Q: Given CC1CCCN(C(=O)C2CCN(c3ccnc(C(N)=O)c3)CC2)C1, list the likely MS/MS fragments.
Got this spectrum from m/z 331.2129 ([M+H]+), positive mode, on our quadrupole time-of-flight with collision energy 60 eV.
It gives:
intense, above 30% of base peak at m/z 154.123 159.092 161.108 194.154.
moderate, 5-30% at m/z 107.060 133.077 171.092 189.103.
